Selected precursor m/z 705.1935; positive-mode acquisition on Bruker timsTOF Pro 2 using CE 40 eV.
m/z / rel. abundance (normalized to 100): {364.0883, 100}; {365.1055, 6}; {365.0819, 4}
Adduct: [2M+Na]+
Formula: C15H17F2N3O2S
Smiles: O=S(=O)(c1cnn(CC(F)F)c1)N1CCCCc2ccccc21
Name: 1-{[1-(2,2-difluoroethyl)-1H-pyrazol-4-yl]sulfonyl}-2,3,4,5-tetrahydro-1H-1-benzazepine
